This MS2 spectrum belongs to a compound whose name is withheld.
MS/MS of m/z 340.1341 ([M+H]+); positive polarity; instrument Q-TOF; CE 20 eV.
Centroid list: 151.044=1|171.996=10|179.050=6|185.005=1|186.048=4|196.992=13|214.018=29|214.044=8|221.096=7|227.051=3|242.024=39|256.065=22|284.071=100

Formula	C15H19ClFN5O
Smiles	CC(C)N(C(=O)c1nnn(C(C)(C)C)n1)c1ccc(F)cc1Cl
